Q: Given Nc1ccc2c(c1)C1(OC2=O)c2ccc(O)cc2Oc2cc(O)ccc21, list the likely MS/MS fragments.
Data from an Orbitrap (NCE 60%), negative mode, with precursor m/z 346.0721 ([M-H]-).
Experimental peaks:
41.0029, 6
232.0760, 9
233.0596, 2
245.0831, 2
256.0762, 2
257.0841, 3
258.0565, 2
258.0911, 8
260.0706, 52
272.0704, 2
273.0777, 3
274.0851, 2
285.0541, 2
300.0654, 100
301.0732, 8
302.0813, 4
